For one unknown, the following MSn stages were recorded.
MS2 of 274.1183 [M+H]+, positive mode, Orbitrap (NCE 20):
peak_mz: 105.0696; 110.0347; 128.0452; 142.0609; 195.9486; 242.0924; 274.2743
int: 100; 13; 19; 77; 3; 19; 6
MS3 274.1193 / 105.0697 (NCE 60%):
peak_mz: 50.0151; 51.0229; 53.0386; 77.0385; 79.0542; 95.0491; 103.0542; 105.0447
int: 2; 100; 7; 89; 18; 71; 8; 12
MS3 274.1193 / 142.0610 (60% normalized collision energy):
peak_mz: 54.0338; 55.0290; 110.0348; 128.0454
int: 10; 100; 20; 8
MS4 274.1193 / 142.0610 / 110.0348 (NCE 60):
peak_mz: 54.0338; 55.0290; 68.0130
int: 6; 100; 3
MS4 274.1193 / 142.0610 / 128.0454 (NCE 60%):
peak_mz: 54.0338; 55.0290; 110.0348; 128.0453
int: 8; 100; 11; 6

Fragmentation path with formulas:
C14H16N3O3+, minus C6H7N3O3 gives C8H9+
C14H16N3O3+, minus C9H8O gives C5H8N3O2+, minus CH4O gives C4H4N3O+
C14H16N3O3+, minus C9H8O gives C5H8N3O2+, minus CH2 gives C4H6N3O2+
Give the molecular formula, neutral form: C14H15N3O3. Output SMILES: COC(=O)c1[nH]ncc1NC(=O)C(C)c1ccccc1.
